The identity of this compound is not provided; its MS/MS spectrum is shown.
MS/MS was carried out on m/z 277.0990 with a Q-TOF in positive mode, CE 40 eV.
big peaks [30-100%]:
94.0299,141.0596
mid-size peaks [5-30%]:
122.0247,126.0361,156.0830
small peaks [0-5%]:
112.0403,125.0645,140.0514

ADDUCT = [M+H]+
PRECURSOR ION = C14H14FN2O3+
FORMULA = C14H13FN2O3
SMILES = COc1ccc(N(C)C(=O)c2ncccc2O)cc1F
